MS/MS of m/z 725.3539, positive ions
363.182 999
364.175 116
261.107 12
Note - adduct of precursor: [2M+H]+. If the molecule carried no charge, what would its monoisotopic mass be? 362.1743. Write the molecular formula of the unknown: C21H22N4O2. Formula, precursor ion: C42H45N8O4+. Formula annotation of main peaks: 363.182 C21H23N4O2+. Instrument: Bruker timsTOF Pro 2. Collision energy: 20 eV. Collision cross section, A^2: 267.9.
